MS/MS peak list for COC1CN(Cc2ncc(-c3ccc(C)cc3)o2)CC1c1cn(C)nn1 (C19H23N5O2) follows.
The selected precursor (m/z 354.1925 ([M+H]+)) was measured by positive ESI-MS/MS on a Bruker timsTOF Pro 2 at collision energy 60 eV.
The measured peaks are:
117.0704 100.0
115.0548 47.0
135.0922 45.8 [C8H11N2+]
91.0547 30.0 [C7H7+]
119.0497 22.3
94.0656 8.2 [C6H8N+]
111.0683 4.6
107.0612 4.4 [C6H7N2+]
126.0917 4.1
137.0715 3.1 [C7H9N2O+]
109.0768 2.8 [C6H9N2+]
80.0505 2.7 [C5H6N+]
123.0923 2.2 [C7H11N2+]
82.0657 2.2 [C5H8N+]
121.0765 2.1 [C7H9N2+]
81.0584 2.0 [C5H7N+]
Ion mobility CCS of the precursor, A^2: 190.9
